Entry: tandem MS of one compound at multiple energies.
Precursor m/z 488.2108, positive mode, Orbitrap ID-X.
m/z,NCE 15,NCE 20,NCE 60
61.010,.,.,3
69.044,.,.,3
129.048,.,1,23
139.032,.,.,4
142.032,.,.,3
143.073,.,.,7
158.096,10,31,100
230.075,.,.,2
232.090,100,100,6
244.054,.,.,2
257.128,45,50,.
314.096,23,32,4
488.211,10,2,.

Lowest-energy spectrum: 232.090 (C12H14N3S+) on top. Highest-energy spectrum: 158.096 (C11H12N+) on top.
adduct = [M+H]+
fragments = 314.096 C16H16N3O2S+; 257.128 C15H17N2O2+; 232.090 C12H14N3S+; 158.096 C11H12N+; 129.048 C5H9N2S+
formula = C27H29N5O2S
smiles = Cc1nn(-c2ccccc2)c2c1N(C(=O)CCC(=O)NCCc1c[nH]c3ccc(C)cc13)CCS2
